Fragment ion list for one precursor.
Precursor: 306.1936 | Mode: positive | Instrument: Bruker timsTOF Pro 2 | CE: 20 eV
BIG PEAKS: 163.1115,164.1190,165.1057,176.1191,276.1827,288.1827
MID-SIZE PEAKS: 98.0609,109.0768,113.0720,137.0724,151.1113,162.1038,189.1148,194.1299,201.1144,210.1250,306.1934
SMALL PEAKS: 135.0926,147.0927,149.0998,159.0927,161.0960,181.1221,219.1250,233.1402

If [M+H]+ is correct, the neutral compound is 306.1936 - 1.0073 = 305.1863 Da.
We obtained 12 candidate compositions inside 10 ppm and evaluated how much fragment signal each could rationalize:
C15H23N5O2 +3.8 ppm, 93%
C10H23F4N5O +8.0 ppm, 38%
C14H27NO6 +8.1 ppm, 36%
C20H23N3 -9.4 ppm, 44%
Peak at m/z 276.1827: consistent with C14H22N5O+ from C15H23N5O2, impossible for C20H23N3.
Most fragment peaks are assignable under C15H23N5O2, so it is kept (+3.8 ppm, RDBE 7).
Fragment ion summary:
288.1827 C15H22N5O+, loss of water (H2O)
276.1827 C14H22N5O+, loss of formaldehyde (CH2O)
210.1250 C10H16N3O2+, loss of C5H8N2
194.1299 C10H16N3O+, loss of C5H8N2O
176.1191 C10H14N3+, loss of C5H10N2O2
164.1190 C9H14N3+, loss of C6H10N2O2
162.1038 C9H12N3+, loss of C6H12N2O2
Annotated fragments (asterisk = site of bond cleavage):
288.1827 *CCC(NCc1nnc(C(C)C)o1)C(*)c1cn(C)nc1C
276.1827 *CC(NCc1nnc(C(C)C)o1)C(*)c1cn(C)nc1C
210.1250 *C1OCCC1NCc1nnc(C(C)C)o1
194.1299 *CNC1CCOC1c1cn(C)nc1C
The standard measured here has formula C15H23N5O2 and structure Cc1nn(C)cc1C1OCCC1NCc1nnc(C(C)C)o1.
